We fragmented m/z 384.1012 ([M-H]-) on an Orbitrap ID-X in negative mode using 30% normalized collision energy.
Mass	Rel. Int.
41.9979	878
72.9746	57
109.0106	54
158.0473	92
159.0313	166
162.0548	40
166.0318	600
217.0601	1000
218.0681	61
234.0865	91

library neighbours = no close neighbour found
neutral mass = 385.1096
candidate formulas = C19H22ClF2NOS (+1.6 ppm), C10H23Cl2F2N5O4 (-2.7 ppm), C19H19N3O4S (-3.0 ppm), C11H20FN5O7S (+4.5 ppm); 70 CHNOPSFCl formulas within 5 ppm
formula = C19H19N3O4S
precursor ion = C19H18N3O4S-
fragments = 234.0865 C11H12N3O3-, 218.0681 C11H10N2O3-, 217.0601 C11H9N2O3-, 166.0318 C8H8NOS-, 162.0548 C9H8NO2-, 109.0106 C6H5S-, 72.9746 C2HOS-, 41.9979 CNO-
diagnostic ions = 41.9979 = cyanate
rdbe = 12
smiles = COc1cccc(N2CC(=O)N(NC(=O)CSc3ccccc3)CC2=O)c1
